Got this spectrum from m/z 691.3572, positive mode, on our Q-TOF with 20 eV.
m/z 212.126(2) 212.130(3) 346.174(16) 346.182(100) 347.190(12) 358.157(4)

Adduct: [2M+H]+
Neutral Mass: 345.1740
Formula: C20H24FNO3
